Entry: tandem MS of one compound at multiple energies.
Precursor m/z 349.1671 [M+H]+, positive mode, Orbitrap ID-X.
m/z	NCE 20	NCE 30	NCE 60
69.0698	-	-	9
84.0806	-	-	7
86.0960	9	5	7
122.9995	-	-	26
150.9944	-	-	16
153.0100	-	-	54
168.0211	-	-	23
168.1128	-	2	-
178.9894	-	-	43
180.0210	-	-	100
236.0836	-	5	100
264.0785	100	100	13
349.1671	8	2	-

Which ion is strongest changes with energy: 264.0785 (C14H15ClNO2+) at the low end, 236.0836 (C13H15ClNO+) at the high end.
1. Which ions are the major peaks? 264.0785 C14H15ClNO2+; 236.0836 C13H15ClNO+; 180.0210 C9H7ClNO+; 178.9894 C9H4ClO2+; 168.0211 C8H7ClNO+; 153.0100 C8H6ClO+; 150.9944 C8H4ClO+; 122.9995 C7H4Cl+
2. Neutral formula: C19H25ClN2O2
3. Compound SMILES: O=C(Cc1c(Cl)cccc1C(=O)N1CCCCC1)N1CCCCC1
